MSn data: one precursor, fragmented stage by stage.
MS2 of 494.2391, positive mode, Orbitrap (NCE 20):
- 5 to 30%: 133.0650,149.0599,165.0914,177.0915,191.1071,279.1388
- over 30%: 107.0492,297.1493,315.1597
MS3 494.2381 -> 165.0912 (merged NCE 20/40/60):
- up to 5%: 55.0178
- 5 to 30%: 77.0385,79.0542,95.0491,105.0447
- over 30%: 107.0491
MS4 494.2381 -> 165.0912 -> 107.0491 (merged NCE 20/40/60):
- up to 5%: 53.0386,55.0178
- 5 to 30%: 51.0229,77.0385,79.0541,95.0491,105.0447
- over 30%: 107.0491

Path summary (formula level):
C25H36NO9+ -(C15H23NO7)-> C10H13O2+ -(C3H6O)-> C7H7O+
Question: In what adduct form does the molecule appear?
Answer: [M+NH4]+
Question: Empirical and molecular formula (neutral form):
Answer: C25H32O9
Question: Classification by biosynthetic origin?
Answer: Shikimates and Phenylpropanoids > Diarylheptanoids > Linear diarylheptanoids
Question: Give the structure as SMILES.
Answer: O=C(CCc1ccc(O)cc1)CC(CCc1ccc(O)cc1)OC1OC(CO)C(O)C(O)C1O
Question: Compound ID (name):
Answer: 1,7-bis(4-hydroxyphenyl)-5-[(2R,3R,4S,5S,6R)-3,4,5-trihydroxy-6-(hydroxymethyl)oxan-2-yl]oxyheptan-3-one
